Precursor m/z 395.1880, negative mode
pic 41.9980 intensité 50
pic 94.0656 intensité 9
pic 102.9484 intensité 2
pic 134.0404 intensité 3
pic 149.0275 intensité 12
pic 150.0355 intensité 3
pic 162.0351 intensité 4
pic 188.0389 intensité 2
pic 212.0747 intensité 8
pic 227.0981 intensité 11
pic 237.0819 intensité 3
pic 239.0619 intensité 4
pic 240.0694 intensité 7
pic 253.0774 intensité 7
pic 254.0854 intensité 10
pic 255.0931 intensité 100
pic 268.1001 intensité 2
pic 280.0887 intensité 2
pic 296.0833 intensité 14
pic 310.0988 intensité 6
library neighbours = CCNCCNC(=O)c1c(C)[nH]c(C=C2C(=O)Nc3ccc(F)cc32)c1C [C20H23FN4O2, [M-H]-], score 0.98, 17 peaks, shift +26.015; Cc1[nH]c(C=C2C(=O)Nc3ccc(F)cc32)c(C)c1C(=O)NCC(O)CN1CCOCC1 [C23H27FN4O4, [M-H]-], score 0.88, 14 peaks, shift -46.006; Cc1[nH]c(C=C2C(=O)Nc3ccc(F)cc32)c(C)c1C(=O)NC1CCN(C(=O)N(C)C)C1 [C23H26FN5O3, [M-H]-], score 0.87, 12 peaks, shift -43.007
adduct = [M-H]-
formula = C22H25FN4O2
smiles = Cc1[nH]c(C=C2C(=O)Nc3ccc(F)cc32)c(C)c1C(=O)NCCN1CCCC1
name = Toceranib
instrument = Orbitrap ID-X
collision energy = NCE 60%
